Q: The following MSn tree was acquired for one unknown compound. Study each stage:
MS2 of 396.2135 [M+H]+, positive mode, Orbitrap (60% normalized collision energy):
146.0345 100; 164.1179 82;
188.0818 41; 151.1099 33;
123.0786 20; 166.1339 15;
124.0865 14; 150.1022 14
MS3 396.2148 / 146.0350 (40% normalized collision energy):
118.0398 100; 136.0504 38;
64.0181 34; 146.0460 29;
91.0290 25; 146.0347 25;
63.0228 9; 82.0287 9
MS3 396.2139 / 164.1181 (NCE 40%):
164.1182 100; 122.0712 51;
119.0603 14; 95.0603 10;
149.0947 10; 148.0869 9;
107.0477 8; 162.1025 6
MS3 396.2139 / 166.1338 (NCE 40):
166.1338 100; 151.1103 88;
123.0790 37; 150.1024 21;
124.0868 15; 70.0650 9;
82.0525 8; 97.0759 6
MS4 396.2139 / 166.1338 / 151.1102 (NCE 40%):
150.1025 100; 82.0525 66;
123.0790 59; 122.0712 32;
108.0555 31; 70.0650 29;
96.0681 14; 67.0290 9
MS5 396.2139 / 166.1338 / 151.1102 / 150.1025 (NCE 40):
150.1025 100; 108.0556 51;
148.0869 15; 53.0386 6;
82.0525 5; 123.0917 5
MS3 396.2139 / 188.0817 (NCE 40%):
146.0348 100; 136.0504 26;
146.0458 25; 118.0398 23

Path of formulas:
C20H26N7O2+, minus C13H22N4O gives C7H4N3O+
C20H26N7O2+, minus C11H12N4O2 gives C9H14N3+
C20H26N7O2+, minus C11H10N4O2 gives C9H16N3+, minus CH3 gives C8H13N3+, minus H gives C8H12N3+
C20H26N7O2+, minus C10H16N4O gives C10H10N3O+
Based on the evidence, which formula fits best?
C20H25N7O2
Proposed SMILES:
Cc1cc(N2CCCC(NC(=O)c3cnc4c(cnn4C(C)C)c3)C2=O)n(C)n1
